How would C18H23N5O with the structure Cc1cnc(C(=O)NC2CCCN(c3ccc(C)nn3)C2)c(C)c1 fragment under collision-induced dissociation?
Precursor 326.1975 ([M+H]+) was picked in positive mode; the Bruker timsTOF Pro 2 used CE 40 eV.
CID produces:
> 30 % | 122.072 176.119
5–30 % | 106.066 110.072 148.087
≤ 5 % | 95.061 194.129 219.124 326.198
Ion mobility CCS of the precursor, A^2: 179.6
